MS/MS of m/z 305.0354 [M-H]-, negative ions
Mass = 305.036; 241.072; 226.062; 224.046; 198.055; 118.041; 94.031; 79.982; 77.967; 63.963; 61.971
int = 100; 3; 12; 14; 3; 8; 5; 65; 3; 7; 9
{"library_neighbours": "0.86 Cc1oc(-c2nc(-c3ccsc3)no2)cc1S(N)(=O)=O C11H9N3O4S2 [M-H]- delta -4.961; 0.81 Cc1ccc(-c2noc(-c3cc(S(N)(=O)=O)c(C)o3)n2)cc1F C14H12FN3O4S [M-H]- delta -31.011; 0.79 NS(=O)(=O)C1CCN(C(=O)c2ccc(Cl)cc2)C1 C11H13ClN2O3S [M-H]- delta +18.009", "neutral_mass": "306.0423", "formula": "C12H10N4O4S", "name": "2-methyl-5-[3-(pyridin-2-yl)-1,2,4-oxadiazol-5-yl]furan-3-sulfonamide", "smiles": "Cc1oc(-c2nc(-c3ccccn3)no2)cc1S(N)(=O)=O", "instrument": "Bruker timsTOF Pro 2", "collision_energy": "stepped 20/40/60 eV", "ccs": "174.9"}
